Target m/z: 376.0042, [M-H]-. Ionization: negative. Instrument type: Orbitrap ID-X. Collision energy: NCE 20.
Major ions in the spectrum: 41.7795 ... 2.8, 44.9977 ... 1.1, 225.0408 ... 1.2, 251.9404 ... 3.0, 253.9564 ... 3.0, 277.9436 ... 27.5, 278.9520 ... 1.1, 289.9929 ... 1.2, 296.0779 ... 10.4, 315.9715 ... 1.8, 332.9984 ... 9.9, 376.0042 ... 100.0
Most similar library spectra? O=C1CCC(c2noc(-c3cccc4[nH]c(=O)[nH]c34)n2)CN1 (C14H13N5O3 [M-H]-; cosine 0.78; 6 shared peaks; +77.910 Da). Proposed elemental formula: C14H12BrN5O3. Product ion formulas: 332.9984 C13H10BrN4O2-; 296.0779 C14H10N5O3-. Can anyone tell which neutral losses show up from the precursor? CHNO (isocyanic acid) to 332.9984; BrH (hydrogen bromide) to 296.0779. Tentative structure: O=C1CCC(c2noc(-c3cc(Br)cc4[nH]c(=O)[nH]c34)n2)CN1.
